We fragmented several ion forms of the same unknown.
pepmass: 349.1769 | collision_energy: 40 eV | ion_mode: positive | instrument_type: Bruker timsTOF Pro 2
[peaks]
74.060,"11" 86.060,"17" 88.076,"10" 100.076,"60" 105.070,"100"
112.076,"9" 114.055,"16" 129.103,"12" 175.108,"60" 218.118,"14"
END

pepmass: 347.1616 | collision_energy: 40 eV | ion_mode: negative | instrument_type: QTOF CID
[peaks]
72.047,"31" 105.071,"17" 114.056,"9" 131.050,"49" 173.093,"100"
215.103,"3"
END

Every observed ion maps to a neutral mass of 348.1696 from 349.1769 as [M+H]+, 348.1689 from 347.1616 as [M-H]-.
Molecular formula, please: C18H24N2O5. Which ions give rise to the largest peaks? from the [M-H]- precursor, 173.093 C7H13N2O3-, 131.050 C9H7O-, 114.056 C5H8NO2-, 105.071 C8H9-, 72.047 C3H6NO-. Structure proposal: CC(=O)N(CC(=O)O)CC1CN(C(=O)Cc2ccccc2C)CCO1.
